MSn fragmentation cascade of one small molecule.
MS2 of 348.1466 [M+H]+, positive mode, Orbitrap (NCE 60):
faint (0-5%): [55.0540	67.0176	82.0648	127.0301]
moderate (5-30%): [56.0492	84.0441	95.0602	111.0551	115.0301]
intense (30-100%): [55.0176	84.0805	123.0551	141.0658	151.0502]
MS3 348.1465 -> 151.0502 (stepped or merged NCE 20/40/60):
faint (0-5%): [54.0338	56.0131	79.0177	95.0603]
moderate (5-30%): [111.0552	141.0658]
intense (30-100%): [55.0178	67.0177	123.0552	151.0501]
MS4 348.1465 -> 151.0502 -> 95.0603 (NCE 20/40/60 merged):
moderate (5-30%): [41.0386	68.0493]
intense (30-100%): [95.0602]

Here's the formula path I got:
C16H19FN5O3+ -(C9H12FN3O)-> C7H7N2O2+ -(C2O2)-> C5H7N2+
Q: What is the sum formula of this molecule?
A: C16H18FN5O3
Q: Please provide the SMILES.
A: O(c1ncc(F)cn1)C1CCN(C(=O)Cn2cnc(C)cc2=O)CC1
